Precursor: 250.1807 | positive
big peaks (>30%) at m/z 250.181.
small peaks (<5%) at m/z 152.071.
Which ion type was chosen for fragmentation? [M+H]+
Candidate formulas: C8H23N7S (-0.6 ppm), C15H23NO2 (+2.2 ppm), C12H24FNO3 (-2.4 ppm)
Anyone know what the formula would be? C15H23NO2
Title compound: 5-Butyl-4-hydroxy-3-methyl-6-(3-methylbut-2-enyl)-1H-pyridin-2-one
Molecular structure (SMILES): CCCCc1c(CC=C(C)C)[nH]c(O)c(C)c1=O
Instrument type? Orbitrap ID-X
Collision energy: NCE 20%
